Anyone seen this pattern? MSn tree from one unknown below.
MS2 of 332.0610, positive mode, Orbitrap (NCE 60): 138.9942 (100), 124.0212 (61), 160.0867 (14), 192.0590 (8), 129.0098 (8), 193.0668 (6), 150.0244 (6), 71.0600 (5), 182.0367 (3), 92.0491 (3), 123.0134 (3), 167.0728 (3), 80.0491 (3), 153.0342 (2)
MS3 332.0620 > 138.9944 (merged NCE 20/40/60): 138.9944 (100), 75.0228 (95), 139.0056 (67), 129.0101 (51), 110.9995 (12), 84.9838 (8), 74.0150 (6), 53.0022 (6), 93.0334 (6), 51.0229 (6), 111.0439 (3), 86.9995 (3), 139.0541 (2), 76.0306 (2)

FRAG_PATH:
C16H15ClN3OS+ -(C9H11N3S)-> C7H4ClO+
1. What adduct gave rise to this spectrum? [M+H]+
2. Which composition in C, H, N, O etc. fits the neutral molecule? C16H14ClN3OS
3. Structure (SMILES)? N1=C(SCc2cccnc2)N(C(=O)c2cccc(Cl)c2)CC1
